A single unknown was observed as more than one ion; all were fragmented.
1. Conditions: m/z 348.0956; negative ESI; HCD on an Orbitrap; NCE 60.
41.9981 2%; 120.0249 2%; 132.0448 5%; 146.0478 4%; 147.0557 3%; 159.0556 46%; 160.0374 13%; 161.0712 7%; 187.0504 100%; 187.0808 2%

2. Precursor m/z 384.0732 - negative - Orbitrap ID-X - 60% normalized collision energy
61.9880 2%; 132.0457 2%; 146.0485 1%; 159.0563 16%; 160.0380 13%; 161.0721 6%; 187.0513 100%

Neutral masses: 349.1029 from 348.0956 as [M-H]-; 349.1038 from 384.0732 as [M+Cl]-.
1. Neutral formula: C17H14F3N3O2
2. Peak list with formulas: from the [M-H]- precursor, 187.0504 C10H7N2O2-; 161.0712 C9H9N2O-; 160.0374 C7H5F3N-; 159.0556 C9H7N2O-; 132.0448 C8H6NO-
3. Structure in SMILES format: Cc1cc(C)n(CC(=O)Nc2ccccc2C(F)(F)F)c(=O)c1C#N
